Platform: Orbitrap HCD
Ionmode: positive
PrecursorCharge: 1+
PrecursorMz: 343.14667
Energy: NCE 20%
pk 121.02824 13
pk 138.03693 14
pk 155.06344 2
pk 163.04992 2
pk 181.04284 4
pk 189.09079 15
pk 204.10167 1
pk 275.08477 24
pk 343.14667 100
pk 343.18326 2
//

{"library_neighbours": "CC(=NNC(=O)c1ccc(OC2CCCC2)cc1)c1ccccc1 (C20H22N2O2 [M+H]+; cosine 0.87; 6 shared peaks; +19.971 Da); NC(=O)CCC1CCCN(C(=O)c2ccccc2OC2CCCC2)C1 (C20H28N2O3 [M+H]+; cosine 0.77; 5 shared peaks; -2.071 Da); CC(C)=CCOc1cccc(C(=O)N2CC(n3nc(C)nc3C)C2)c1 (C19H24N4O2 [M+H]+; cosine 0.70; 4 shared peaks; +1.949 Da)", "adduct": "[M+H]+", "neutral_mass": "342.1402", "formula": "C19H22N2O2S", "groups": "amide; benzene ring; thiophene", "smiles": "O(c1ccc(C(=O)NN=Cc2ccc(CC)s2)cc1)C1CCCC1"}
